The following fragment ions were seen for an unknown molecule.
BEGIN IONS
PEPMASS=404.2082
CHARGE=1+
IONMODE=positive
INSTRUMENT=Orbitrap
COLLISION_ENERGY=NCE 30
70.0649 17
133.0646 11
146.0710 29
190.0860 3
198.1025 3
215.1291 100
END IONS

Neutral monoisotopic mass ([M+H]+): 404.2082 - 1.0073 = 403.2009 Da
There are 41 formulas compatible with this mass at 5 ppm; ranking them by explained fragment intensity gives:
C23H25N5O2 +0.2 ppm, 100%
C20H26FN5O3 -2.6 ppm, 100%
C14H27FN9O2P 0.0 ppm, 98%
C18H25F4N5O +3.5 ppm, 97%
C18H26ClN9 +2.4 ppm, 93%
Parsimony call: C23H25N5O2 (+0.2 ppm, RDBE 14) beats C20H26FN5O3, which covers the fragments equally but needs more heteroatom kinds.
Which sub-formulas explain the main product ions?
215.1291 C12H15N4+, loss of C11H11NO2
146.0710 C8H8N3+, loss of C15H18N2O2
133.0646 C9H9O+, loss of C14H17N5O
70.0649 C4H8N+, loss of C19H18N4O2; pyrrolinium (proline/pyrrolidine immonium)
The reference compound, Cc1cc(C)cc(C(=O)NCC(=O)N2CCCC2c2nc(-c3ccccc3)n[nH]2)c1, has the formula C23H25N5O2.
